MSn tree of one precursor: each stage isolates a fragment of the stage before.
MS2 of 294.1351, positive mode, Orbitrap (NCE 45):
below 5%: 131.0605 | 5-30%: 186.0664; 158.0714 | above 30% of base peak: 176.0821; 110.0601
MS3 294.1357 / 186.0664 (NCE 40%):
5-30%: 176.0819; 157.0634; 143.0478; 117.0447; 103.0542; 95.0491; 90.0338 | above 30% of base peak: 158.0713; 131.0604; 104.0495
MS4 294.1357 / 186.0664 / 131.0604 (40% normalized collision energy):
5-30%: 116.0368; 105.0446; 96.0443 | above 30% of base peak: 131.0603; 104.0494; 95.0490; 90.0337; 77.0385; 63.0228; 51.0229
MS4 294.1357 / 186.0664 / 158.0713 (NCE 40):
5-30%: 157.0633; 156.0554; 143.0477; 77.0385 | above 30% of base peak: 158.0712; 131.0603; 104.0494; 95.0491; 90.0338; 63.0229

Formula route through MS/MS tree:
C16H16N5O+, minus C6H8N2 gives C10H8N3O+, minus C2HNO gives C8H7N2+
C16H16N5O+, minus C6H8N2 gives C10H8N3O+, minus CO gives C9H8N3+
Adduct	[M+H]+
Formula	C16H15N5O
Smiles	Cc1cc(NC(=O)c2cncc(-c3cnn(C)c3)c2)ccn1
